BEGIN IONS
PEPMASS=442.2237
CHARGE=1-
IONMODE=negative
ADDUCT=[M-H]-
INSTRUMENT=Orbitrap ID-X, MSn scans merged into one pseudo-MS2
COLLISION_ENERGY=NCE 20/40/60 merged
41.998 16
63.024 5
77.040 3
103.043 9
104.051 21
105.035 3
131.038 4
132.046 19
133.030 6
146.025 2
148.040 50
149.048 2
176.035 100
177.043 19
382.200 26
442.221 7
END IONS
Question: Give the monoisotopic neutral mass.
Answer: 443.2308
Question: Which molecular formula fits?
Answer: C25H33NO6
Question: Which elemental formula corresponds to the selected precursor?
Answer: C25H32NO6-
Question: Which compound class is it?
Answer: Isoindoles and derivatives / Isoindoles
Question: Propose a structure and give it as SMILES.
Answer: CC(=O)OC1C(O)CC2(C)C(CCC(C)C23Cc2c(O)cc4c(c2O3)CNC4=O)C1(C)C
Question: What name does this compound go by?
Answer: Chartarlactam K
